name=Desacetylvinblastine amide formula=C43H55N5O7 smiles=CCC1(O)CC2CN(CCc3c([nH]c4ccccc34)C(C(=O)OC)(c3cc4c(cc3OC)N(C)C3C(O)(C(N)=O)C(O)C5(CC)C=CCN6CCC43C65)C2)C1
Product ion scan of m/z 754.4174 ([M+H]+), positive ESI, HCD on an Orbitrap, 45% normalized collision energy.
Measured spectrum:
122.0960,"21"
124.1116,"100"
140.1066,"34"
144.0804,"57"
188.1072,"14"
228.1016,"15"
295.1809,"40"
305.1648,"15"
323.1756,"30"
337.1908,"37"
355.2014,"51"
412.2235,"58"
